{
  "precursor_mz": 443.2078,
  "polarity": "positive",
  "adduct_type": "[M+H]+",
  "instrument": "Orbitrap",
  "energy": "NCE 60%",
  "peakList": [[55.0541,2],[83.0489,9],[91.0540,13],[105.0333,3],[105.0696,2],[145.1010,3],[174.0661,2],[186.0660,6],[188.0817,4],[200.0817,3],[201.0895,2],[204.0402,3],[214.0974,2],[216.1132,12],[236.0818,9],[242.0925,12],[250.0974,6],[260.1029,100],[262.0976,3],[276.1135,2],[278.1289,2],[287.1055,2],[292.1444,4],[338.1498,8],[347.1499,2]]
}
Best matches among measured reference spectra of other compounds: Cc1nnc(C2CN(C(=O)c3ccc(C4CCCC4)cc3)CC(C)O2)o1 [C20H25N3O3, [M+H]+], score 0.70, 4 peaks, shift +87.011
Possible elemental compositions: C26H26N4O3 (+0.1 ppm), C23H30ClF3N2O (+1.5 ppm), C16H32F2N6O2S2 (+2.0 ppm), C26H29ClF2N2 (+4.0 ppm); 78 CHNOPSFCl formulas within 5 ppm
Predicted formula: C26H26N4O3
Report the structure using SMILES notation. O(C)c1cccc(NC(=O)c2cnn3c2NC2=C(C(=O)CC(C)(C)C2)C3c2ccccc2)c1
